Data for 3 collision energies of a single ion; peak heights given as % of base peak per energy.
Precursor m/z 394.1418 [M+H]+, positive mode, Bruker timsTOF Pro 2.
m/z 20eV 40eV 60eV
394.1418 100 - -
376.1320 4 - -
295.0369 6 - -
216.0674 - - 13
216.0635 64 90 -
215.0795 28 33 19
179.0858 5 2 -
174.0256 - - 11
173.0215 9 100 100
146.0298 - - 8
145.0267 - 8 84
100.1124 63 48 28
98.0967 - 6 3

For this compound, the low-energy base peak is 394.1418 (C16H23F3N3O3S+) and the high-energy base peak is 173.0215 (C8H4F3O+).
What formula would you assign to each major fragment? 216.0635 C10H9F3NO+; 215.0795 C10H10F3N2+; 173.0215 C8H4F3O+; 145.0267 C7H4F3+; 100.1124 C6H14N+. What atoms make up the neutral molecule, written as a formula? C16H22F3N3O3S. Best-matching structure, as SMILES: CC1CCN(S(=O)(=O)NCCNC(=O)c2ccc(C(F)(F)F)cc2)CC1.
